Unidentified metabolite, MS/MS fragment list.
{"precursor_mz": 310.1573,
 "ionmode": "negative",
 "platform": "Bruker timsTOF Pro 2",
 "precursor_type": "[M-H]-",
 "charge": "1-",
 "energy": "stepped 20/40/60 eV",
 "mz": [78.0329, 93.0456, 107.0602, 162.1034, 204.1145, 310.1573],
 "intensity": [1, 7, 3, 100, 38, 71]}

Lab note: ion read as [M-H]-, so M = 310.1573 + 1.0073 = 311.1646 Da.
Formula: C18H21N3O2, +3.9 ppm, RDBE 10 (one of 25 candidates at 10 ppm).
My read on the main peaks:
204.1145 C11H14N3O-, loss of C7H6O
162.1034 C9H12N3-, loss of C9H8O2
107.0602 C6H7N2-, loss of C12H13NO2
93.0456 C5H5N2-, loss of C13H15NO2
Pieces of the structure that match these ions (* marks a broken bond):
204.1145 *CC(=O)N1CCN(c2ccncc2)CC1
162.1034 *N1CCN(c2ccncc2)CC1
93.0456 *N(*)c1ccncc1
Identified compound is 3-(4-hydroxyphenyl)-1-[4-(pyridin-4-yl)piperazin-1-yl]propan-1-one; C18H21N3O2; O=C(CCc1ccc(O)cc1)N1CCN(c2ccncc2)CC1
